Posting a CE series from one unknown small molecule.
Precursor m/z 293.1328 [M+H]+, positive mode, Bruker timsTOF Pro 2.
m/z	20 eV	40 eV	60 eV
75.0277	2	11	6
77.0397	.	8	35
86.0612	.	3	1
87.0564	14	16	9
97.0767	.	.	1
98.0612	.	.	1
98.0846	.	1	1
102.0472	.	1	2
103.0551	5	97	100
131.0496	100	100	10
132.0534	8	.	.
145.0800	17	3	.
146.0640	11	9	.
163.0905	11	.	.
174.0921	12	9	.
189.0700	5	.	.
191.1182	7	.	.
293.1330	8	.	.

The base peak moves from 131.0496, C9H7O+, at the lowest energy to 103.0551, C8H7+, at the highest.
Formula	C15H20N2O2S
Smiles	CC(SC)C(=O)N1CCNC(=O)CC1c1ccccc1
